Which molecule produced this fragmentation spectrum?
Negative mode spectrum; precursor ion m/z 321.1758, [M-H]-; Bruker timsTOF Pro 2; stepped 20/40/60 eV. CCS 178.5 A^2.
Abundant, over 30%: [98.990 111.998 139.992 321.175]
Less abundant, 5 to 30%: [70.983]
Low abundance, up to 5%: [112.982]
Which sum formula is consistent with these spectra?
C16H26N4OS
Detected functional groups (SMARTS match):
amide; thioether
SMILES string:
O=C(CSc1nnc[nH]1)N(C1CCCCC1)C1CCCCC1
